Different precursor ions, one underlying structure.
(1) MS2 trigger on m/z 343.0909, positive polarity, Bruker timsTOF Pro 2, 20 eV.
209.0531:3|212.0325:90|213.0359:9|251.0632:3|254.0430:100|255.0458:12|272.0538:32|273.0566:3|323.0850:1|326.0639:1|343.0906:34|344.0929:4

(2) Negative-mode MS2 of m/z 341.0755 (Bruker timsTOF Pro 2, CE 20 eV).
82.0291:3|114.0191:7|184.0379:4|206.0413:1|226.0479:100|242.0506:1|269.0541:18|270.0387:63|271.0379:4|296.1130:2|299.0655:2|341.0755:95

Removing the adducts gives 342.0836 from 343.0909 as [M+H]+, 342.0828 from 341.0755 as [M-H]-.
Q: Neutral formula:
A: C15H13F3N2O4
Q: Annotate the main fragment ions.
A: from the [M-H]- precursor, 270.0387 C12H7F3NO3-, 269.0541 C12H8F3N2O2-, 184.0379 C9H5F3N-, 114.0191 C4H4NO3-
Q: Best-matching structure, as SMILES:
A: c1(C(=O)OC(C)C(N)=O)c(-c2ccc(C(F)(F)F)cc2)noc1C
Q: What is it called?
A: 1-carbamoylethyl 5-methyl-3-[4-(trifluoromethyl)phenyl]-1,2-oxazole-4-carboxylate
